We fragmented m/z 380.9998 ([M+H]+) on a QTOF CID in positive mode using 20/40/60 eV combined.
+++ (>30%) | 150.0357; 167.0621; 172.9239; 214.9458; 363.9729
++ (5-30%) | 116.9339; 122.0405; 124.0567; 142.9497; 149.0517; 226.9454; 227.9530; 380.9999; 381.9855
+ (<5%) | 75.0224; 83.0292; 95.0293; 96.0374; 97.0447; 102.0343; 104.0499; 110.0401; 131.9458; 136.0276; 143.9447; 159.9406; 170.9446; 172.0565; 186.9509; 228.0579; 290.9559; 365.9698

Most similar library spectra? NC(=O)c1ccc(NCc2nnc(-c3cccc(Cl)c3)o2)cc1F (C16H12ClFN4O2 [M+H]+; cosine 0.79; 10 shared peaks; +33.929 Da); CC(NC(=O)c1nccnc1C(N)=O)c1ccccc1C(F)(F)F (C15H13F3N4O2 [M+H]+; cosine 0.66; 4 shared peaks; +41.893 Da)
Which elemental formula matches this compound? C14H10BrFN4O3
Label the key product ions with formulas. 363.9729 C14H8BrFN3O3+, 167.0621 C8H8FN2O+, 150.0357 C8H5FNO+, 124.0567 C7H7FN+, 122.0405 C7H5FN+
Which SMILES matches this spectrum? NC(=O)c1cc(NCc2nnc(-c3ccc(Br)o3)o2)ccc1F
Name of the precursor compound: 5-({[5-(5-bromofuran-2-yl)-1,3,4-oxadiazol-2-yl]methyl}amino)-2-fluorobenzamide
